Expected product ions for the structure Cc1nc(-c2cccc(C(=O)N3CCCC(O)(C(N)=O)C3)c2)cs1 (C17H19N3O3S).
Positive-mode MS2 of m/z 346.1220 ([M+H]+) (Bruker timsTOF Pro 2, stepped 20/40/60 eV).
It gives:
83.050 6
89.039 8
91.055 4
98.062 7
126.038 9
127.087 13
130.063 9
133.010 6
159.018 8
159.024 7
173.030 8
174.037 66
174.042 15
202.033 100
301.100 11
346.120 15
CCS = 183.8
